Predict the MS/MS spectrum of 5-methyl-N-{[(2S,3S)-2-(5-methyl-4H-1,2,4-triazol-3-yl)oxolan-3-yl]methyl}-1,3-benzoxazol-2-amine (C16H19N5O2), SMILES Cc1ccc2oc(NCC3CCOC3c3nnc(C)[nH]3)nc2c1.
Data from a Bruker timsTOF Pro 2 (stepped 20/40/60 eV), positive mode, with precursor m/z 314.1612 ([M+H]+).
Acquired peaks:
abundant, over 30%: [161.0719	166.0985	314.1623]
less abundant, 5 to 30%: [136.0876	148.0877	149.0729	154.0985]
CCS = 172.7
